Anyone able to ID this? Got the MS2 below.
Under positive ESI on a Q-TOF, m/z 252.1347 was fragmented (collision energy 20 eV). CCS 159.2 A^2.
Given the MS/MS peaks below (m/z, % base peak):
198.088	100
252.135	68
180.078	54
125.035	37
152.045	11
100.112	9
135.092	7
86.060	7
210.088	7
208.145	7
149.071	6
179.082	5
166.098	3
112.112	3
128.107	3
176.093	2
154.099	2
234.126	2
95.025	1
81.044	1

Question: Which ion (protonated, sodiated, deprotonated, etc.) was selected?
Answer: [M+H]+
Question: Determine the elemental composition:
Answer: C12H17N3O3
Question: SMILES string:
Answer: C(C(=O)N(CC)CC1CC1)n1cc(C(=O)O)cn1
Question: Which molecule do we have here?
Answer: 1-{[(cyclopropylmethyl)(ethyl)carbamoyl]methyl}-1H-pyrazole-4-carboxylic acid
